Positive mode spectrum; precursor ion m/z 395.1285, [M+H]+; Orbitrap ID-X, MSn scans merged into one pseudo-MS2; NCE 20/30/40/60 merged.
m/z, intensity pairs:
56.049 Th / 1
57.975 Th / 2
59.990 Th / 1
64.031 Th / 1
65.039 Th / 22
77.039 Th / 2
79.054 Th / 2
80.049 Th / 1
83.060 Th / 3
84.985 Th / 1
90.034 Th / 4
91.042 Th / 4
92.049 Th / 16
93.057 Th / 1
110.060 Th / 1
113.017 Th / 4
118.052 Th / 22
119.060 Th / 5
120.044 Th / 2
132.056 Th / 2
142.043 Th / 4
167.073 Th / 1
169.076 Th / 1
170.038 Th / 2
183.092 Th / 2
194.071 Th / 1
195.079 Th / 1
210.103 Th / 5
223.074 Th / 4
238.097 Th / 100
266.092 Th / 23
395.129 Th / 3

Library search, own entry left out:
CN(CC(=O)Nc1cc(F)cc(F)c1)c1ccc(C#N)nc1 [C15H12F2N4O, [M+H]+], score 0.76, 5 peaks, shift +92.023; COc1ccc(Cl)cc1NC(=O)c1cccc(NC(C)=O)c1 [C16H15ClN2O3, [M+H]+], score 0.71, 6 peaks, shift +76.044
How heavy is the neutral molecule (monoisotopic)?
394.1212
Formulas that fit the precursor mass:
C19H18N6O2S (+0.1 ppm), C15H29ClF2O3S2 (-0.6 ppm), C13H20ClF5N4O2 (+4.4 ppm), C11H17ClF2N10O2 (+5.0 ppm); 83 CHNOPSFCl formulas within 5 ppm
Elemental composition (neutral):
C19H18N6O2S
Which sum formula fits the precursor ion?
C19H19N6O2S+
Can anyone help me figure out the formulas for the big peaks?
266.092 C15H12N3O2+; 238.097 C14H12N3O+; 210.103 C13H12N3+
What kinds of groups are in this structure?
amide; benzene ring
Candidate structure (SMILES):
CCc1nnc(NC(=O)COc2ccc(C)cc2-n2nc3ccccc3n2)s1
